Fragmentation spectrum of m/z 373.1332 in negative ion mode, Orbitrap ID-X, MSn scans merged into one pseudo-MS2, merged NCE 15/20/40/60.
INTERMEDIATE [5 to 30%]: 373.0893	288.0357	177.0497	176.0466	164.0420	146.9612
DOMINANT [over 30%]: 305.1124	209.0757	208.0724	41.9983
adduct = [M+Cl]-
candidate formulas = C20H22N2O3 (+2.2 ppm), C16H26F3O2P (+4.6 ppm), C10H20F6N6 (-4.6 ppm); 23 CHNOPSFCl formulas within 5 ppm
formula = C20H22N2O3
fragments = 41.9983 CNO-
groups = amide, lactam, benzene ring
smiles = Cc1ccccc1OCC(=O)NCC1CC(=O)N(c2ccccc2)C1
